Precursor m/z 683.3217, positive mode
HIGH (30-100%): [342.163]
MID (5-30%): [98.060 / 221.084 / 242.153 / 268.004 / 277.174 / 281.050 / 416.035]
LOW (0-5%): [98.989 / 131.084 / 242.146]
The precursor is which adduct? [2M+H]+. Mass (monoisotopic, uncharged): 341.1562. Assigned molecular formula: C19H23N3OS. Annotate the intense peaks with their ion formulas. 342.163 C19H24N3OS+; 242.153 C16H20NO+; 131.084 C10H11+; 98.060 C5H8NO+. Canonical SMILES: Cc1nnsc1C(=O)N1CCCC1CC1CCCc2ccccc21. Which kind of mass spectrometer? Bruker timsTOF Pro 2. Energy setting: 40 eV. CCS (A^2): 266.2.
